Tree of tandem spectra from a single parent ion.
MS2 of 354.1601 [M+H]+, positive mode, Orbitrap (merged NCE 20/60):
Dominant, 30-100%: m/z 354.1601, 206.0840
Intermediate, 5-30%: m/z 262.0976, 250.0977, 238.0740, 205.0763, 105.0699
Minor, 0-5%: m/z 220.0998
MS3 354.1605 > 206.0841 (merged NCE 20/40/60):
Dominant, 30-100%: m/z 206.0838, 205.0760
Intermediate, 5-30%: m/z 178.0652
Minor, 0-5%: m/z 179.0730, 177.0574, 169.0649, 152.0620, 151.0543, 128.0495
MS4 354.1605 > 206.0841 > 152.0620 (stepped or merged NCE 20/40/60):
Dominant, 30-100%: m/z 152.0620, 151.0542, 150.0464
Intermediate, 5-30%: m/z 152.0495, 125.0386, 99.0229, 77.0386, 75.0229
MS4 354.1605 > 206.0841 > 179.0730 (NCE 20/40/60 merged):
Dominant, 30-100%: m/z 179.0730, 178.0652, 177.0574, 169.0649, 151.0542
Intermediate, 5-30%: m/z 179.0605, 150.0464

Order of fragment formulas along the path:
C23H20N3O+ -(C9H10NO)-> C14H10N2+ -(C2H2N2)-> C12H8+
C23H20N3O+ -(C9H10NO)-> C14H10N2+ -(CHN)-> C13H9N+
State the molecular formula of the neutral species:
C23H19N3O
Into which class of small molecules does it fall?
Quinolines and derivatives / Quinoline carboxamides
Give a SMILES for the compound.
O=C(NCCc1ccccc1)c1cc(-c2cccnc2)nc2ccccc12
